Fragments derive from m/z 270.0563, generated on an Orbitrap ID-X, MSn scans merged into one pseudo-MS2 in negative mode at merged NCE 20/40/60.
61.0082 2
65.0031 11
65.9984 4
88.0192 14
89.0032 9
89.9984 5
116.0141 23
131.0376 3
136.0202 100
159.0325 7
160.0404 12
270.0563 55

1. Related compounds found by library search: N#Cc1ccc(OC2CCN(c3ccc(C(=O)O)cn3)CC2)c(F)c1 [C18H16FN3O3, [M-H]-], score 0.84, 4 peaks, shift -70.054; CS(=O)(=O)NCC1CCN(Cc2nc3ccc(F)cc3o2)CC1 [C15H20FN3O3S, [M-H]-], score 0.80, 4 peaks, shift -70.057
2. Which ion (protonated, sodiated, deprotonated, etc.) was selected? [M-H]-
3. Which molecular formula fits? C15H10FNO3
4. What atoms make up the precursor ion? C15H9FNO3-
5. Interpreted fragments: 160.0404 C9H6NO2-; 159.0325 C9H5NO2-; 116.0141 C7H2NO-; 89.0032 C6HO-; 88.0192 C6H2N-
6. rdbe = 11
7. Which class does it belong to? Organoheterocyclic compounds > Azoles > Oxazoles
8. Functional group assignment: phenol; benzene ring; aryl fluoride
9. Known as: Prinaberel
10. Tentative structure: c1c(O)cc2nc(-c3ccc(O)c(F)c3)oc2c1C=C
